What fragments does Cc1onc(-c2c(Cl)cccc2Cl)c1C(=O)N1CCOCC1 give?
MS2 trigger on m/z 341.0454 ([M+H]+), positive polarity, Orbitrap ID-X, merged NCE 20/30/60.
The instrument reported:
211.9666(100) (C9H4Cl2NO+)
341.0453(36) (C15H15Cl2N2O3+)
253.9771(36) (C11H6Cl2NO2+)
183.9715(27) (C8H4Cl2N+)
43.0179(9) (C2H3O+)
156.9606(3)
